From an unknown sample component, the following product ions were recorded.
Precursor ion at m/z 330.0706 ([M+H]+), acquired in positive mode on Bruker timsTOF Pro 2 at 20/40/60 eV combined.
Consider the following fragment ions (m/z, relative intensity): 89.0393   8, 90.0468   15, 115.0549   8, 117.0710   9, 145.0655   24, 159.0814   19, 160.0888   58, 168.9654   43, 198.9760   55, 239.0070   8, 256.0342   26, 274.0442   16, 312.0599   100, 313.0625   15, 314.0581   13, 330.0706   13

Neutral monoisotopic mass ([M+H]+): 330.0706 - 1.0073 = 329.0633 Da
Elemental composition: C14H20BrNO3, +2.0 ppm, RDBE 5.
Reading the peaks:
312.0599 C14H19BrNO2+, loss of water (H2O)
256.0342 C11H15BrNO+, loss of C3H6O2 (methyl acetate or propionic acid)
198.9760 C8H8BrO+, loss of C6H13NO2
168.9654 C7H6Br+, loss of C7H15NO3
160.0888 C11H12O+, loss of C3H9BrNO2
These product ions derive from C(O)C(CNC(=O)CC)Cc1cc(Br)ccc1OC, molecular formula C14H20BrNO3.
